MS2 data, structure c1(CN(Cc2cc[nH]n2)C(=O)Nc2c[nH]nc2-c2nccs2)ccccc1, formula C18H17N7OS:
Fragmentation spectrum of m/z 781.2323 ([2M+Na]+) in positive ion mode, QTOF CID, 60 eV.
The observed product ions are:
210.101:100 215.001:50
CCS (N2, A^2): 263.5
